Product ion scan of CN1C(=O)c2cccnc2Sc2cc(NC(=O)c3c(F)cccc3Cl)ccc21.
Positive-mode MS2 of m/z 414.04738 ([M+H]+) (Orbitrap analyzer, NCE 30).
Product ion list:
strong (>30%): 156.98499
medium (5-30%): 257.06200 381.06781 414.04785 396.03721
weak (<5%): 225.08997 226.07390
